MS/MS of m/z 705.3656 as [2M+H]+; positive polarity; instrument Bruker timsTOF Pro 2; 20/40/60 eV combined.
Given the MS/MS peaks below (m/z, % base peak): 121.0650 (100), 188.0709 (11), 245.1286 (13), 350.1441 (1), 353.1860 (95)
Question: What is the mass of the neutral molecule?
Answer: 352.1787
Question: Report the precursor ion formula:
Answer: C42H49N4O6+
Question: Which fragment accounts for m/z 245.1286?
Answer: C14H17N2O2+
Question: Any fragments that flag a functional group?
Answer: 121.0650 = methoxybenzyl
Question: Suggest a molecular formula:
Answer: C21H24N2O3
Question: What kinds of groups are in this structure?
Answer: amide, lactam, methoxy, benzene ring
Question: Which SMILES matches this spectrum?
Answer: CCN(Cc1ccc(OC)cc1)C(=O)c1cccc(N2CCCC2=O)c1
Question: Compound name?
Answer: N-ethyl-N-[(4-methoxyphenyl)methyl]-3-(2-oxopyrrolidin-1-yl)benzamide
